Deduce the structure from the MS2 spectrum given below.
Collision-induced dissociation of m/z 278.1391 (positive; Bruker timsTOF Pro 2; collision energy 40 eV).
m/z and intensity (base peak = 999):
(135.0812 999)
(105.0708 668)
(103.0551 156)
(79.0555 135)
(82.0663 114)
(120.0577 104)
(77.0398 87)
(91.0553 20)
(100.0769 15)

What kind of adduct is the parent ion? [M+H]+. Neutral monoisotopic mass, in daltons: 277.1314. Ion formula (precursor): C15H20NO4+. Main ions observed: 135.0812 C9H11O+, 105.0708 C8H9+, 103.0551 C8H7+, 82.0663 C5H8N+, 79.0555 C6H7+. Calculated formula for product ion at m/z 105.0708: C8H9+. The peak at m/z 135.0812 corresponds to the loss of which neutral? C6H9NO3. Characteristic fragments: 77.0398 = phenyl. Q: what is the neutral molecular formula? C15H19NO4. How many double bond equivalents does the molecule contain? 7. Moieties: carboxylic acid; amide; benzene ring. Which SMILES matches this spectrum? O(CC(=O)NC1(C(=O)O)CCC1)c1ccccc1CC. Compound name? 1-[2-(2-ethylphenoxy)acetamido]cyclobutane-1-carboxylic acid.
